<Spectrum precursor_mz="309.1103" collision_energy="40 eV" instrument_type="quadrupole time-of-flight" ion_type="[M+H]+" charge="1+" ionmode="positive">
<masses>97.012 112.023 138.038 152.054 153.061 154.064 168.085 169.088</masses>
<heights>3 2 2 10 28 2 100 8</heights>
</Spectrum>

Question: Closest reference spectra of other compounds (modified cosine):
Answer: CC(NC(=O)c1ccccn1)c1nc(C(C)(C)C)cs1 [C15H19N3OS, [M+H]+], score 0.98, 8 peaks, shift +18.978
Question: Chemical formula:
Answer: C15H20N2OS2
Question: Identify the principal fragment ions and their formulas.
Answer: 168.085 C9H14NS+; 153.061 C8H11NS+; 152.054 C8H10NS+
Question: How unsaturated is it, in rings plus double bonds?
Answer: 7
Question: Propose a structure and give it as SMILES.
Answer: CC(NC(=O)Cc1cccs1)c1nc(C(C)(C)C)cs1
Question: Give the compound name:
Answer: N-[1-(4-tert-butyl-1,3-thiazol-2-yl)ethyl]-2-(thiophen-2-yl)acetamide
